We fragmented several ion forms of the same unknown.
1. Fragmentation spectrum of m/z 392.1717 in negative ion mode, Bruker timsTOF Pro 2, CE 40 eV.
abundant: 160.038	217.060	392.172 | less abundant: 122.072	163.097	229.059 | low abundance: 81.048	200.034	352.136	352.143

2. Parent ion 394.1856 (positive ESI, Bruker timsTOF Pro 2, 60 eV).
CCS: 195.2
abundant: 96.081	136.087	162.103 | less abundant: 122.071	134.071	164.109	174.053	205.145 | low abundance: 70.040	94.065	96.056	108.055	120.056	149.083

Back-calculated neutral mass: 393.1790 from 392.1717 as [M-H]-; 393.1783 from 394.1856 as [M+H]+.
Neutral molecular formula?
C19H22F3N5O
Fragment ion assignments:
from the [M+H]+ precursor, 205.145 C11H17N4+; 174.053 C8H7F3N+; 162.103 C9H12N3+; 136.087 C7H10N3+; 96.081 C6H10N+
Proposed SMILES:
O=C(CN1CCCC(c2nncn2C2CC2)C1)Nc1cccc(C(F)(F)F)c1
